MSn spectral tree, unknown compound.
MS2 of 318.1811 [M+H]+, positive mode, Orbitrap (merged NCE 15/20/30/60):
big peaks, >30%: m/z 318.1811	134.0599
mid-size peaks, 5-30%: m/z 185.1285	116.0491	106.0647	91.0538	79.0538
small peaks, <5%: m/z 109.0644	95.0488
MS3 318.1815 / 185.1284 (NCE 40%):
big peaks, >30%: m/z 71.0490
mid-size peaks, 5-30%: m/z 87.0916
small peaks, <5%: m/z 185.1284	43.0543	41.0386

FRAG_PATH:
C17H24N3O3+, minus C8H7NO gives C9H17N2O2+
- Formula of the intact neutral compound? C17H23N3O3
- Which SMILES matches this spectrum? C(=O)(c1ccccc1NC)N1CCN(C(=O)C2CCCO2)CC1
